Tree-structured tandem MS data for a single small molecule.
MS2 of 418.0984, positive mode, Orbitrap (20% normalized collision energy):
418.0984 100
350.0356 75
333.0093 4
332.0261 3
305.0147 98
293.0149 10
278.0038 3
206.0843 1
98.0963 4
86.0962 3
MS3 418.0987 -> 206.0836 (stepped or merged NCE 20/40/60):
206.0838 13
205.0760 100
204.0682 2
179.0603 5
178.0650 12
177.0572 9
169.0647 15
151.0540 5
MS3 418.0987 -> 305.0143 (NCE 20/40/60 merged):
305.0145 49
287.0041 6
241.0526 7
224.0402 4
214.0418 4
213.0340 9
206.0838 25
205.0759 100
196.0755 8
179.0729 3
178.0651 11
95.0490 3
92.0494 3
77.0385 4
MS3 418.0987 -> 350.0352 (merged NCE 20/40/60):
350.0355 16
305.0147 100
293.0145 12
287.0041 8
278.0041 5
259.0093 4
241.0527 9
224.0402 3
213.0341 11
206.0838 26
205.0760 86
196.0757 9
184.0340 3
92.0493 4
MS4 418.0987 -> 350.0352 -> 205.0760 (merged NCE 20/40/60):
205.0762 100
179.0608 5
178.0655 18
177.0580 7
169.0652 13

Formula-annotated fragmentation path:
C20H21ClN3O3S+ -(C6H11NO)-> C14H10ClN2O2S+
C20H21ClN3O3S+ -(C5H8)-> C15H13ClN3O3S+ -(CH4ClNO3S)-> C14H9N2+
- Precursor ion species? [M+H]+
- What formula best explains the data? C20H20ClN3O3S
- Proposed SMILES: N1=C(c2ccccc2)c2cc(Cl)ccc2S(=O)(=O)N1CC(=O)NC1CCCC1
